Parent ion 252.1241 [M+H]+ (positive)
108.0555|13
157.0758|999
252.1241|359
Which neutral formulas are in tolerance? C10H18FNO5 (-0.3 ppm), C14H13N5 (-1.1 ppm), C11H22FNS2 (-3.8 ppm), C13H17NO4 (+4.2 ppm). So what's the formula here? C14H13N5. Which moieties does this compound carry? benzene ring; pyrazole. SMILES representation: c1ccc(-n2ccc(CNc3cnccn3)n2)cc1. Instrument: Orbitrap ID-X. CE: NCE 20.
